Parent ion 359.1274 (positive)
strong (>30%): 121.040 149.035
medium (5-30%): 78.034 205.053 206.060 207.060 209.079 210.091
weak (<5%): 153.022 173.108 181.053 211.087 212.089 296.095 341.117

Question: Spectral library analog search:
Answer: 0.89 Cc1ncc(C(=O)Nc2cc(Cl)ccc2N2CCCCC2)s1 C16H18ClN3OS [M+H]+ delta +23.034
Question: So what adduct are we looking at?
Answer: [M+H]+
Question: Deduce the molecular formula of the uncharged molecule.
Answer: C18H19ClN4O2
Question: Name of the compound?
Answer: N5-[5-chloro-2-(piperidin-1-yl)phenyl]pyridine-2,5-dicarboxamide
Question: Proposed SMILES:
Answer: NC(=O)c1ccc(C(=O)Nc2cc(Cl)ccc2N2CCCCC2)cn1
Question: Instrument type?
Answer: Bruker timsTOF Pro 2
Question: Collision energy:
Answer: 40 eV
Question: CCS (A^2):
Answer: 188.3
